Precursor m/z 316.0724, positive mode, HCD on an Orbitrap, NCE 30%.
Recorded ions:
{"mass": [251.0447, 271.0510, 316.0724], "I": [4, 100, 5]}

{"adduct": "[M+H]+", "formula": "C13H12F3N3OS", "neutral_losses": "CH3NO (formamide (or NH3 + CO)) to 271.0510", "groups": "amide, benzene ring, pyrrolidine, thiazole, trifluoromethyl", "smiles": "NC(=O)C1CCCN1c1nc2c(C(F)(F)F)cccc2s1", "name": "1-[4-(trifluoromethyl)-1,3-benzothiazol-2-yl]pyrrolidine-2-carboxamide"}
